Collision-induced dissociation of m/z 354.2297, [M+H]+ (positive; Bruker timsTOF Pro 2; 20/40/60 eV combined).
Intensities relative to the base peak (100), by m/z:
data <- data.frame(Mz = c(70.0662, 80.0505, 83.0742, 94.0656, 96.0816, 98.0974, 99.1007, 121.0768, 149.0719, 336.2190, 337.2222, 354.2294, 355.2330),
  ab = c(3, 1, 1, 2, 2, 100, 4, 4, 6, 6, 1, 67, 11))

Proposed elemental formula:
C20H27N5O
Functional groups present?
amide, tertiary amine, aniline nitrogen, benzene ring, piperidine, pyrazole
Inferred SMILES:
c1ccc(NC(=O)C2CC2c2cnn(C)c2)c(NC2CCN(C)CC2)c1
